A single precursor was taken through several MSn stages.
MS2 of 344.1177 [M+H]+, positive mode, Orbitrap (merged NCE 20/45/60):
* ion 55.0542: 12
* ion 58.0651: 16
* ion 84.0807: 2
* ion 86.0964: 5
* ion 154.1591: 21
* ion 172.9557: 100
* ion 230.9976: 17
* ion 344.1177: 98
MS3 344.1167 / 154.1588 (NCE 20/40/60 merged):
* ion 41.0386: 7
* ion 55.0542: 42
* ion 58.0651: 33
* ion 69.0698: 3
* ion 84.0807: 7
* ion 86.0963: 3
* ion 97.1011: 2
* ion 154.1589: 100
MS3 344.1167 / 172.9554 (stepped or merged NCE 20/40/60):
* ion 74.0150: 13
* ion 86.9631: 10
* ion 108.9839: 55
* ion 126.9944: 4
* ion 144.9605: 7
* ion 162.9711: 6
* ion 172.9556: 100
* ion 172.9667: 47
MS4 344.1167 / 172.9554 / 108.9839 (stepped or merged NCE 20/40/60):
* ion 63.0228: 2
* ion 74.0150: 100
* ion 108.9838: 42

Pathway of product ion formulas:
C17H24Cl2NO2+, minus C7H4Cl2O2 gives C10H20N+
C17H24Cl2NO2+, minus C10H21NO gives C7H3Cl2O+, minus CHClO gives C6H2Cl+
1. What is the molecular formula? C17H23Cl2NO2
2. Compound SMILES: CC(CN1C(C)CCCC1C)OC(=O)c1ccc(Cl)cc1Cl
